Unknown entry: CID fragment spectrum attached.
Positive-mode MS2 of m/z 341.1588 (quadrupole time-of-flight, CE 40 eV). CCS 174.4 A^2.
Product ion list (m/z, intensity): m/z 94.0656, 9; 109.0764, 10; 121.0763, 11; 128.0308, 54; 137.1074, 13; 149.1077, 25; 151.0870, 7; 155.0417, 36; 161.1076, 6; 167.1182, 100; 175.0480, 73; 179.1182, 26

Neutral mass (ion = [M+H]+): 341.1588 - 1.0073 = 340.1515 Da.
Accurate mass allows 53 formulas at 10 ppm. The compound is C16H19F3N4O (+1.3 ppm, 8 rings plus double bonds).
My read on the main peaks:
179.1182 C10H15N2O+, loss of C6H5F3N2
175.0480 C7H6F3N2+, loss of C9H14N2O
167.1182 C9H15N2O+, loss of C7H5F3N2
155.0417 C7H5F2N2+, loss of C9H15FN2O
128.0308 C6H4F2N+, loss of C10H16FN3O
These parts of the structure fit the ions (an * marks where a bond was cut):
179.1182 *CC1CCOC1c1cnn(CC)c1
175.0480 *CNc1ncccc1C(F)(F)F
167.1182 *C1CCOC1c1cnn(CC)c1
We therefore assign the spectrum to CCn1cc(C2OCCC2CNc2ncccc2C(F)(F)F)cn1, a compound of formula C16H19F3N4O.
